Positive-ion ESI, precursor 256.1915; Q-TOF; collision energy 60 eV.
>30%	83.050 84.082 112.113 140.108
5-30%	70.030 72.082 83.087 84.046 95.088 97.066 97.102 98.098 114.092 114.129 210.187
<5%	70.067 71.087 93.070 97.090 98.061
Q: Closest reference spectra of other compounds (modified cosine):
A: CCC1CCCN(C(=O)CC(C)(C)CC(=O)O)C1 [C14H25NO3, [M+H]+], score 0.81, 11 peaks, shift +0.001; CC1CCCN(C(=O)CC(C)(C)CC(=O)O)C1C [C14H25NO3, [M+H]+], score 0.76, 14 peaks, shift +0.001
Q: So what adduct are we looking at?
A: [M+H]+
Q: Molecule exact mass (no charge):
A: 255.1834
Q: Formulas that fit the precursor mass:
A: C14H25NO3 (+3.1 ppm), C12H22FN5 (-6.7 ppm), C7H22FN7O2 (+9.1 ppm)
Q: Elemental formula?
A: C14H25NO3
Q: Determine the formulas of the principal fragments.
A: 140.108 C8H14NO+, 114.129 C7H16N+, 112.113 C7H14N+, 84.082 C5H10N+, 83.050 C5H7O+
Q: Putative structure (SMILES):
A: CC1CCC(C)N(C(=O)CC(C)(C)CC(=O)O)C1
